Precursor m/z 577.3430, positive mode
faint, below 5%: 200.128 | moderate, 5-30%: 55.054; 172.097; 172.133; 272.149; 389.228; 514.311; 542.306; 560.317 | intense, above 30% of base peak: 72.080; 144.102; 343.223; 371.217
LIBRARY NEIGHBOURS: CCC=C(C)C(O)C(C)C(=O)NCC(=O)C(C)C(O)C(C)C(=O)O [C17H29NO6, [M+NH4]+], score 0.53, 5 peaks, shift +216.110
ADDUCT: [M+NH4]+
CANDIDATE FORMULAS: C23H42F5N7OS (0.0 ppm), C26H45N3O10 (-2.4 ppm), C27H43F2N3O7 (+4.1 ppm), C27H41N7O6 (-4.8 ppm), C23H42FN9O4S (+4.9 ppm); 107 CHNOPSFCl formulas within 5 ppm
FORMULA: C26H45N3O10
FRAGMENTS: 560.317 C26H46N3O10+; 542.306 C26H44N3O9+; 514.311 C25H44N3O8+; 371.217 C18H31N2O6+; 343.223 C17H31N2O5+; 144.102 C7H14NO2+; 72.080 C4H10N+; 55.054 C4H7+
DIAGNOSTIC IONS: 72.080 = valine immonium
SMILES: CC(O)C(=O)NC(C(=O)OC(C(=O)NC(C(=O)OC(C)C(=O)NC(C(=O)O)C(C)C)C(C)C)C(C)C)C(C)C
INSTRUMENT: Orbitrap ID-X
COLLISION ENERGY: NCE 15/20/60 merged
